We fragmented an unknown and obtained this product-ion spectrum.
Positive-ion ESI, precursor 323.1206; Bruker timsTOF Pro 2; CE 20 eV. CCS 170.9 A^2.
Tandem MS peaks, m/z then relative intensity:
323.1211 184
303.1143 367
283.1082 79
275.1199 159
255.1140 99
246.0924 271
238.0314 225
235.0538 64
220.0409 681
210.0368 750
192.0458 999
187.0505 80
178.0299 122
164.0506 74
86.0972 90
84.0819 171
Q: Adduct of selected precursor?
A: [M+H]+
Q: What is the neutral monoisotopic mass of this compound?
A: 322.1129
Q: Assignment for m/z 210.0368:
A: C10H6F2NO2+
Q: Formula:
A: C16H16F2N2O3
Q: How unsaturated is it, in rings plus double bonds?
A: 9
Q: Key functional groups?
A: amide, imide, benzene ring
Q: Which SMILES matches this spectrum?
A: O=C(CN1C(=O)c2ccccc2C(F)(F)C1=O)NCC1CCC1
